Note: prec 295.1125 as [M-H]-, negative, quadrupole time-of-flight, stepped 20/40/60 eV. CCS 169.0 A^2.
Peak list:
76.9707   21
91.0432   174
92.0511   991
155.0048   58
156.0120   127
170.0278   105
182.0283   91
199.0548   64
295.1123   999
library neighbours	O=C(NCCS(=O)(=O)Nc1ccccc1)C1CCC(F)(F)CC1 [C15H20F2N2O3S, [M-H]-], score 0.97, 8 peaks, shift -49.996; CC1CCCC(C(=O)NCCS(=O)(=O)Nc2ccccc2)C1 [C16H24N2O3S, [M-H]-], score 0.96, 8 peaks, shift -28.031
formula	C14H20N2O3S
smiles	CC(C(=O)NCCS(=O)(=O)Nc1ccccc1)C1CC1
name	2-cyclopropyl-N-[2-(phenylsulfamoyl)ethyl]propanamide
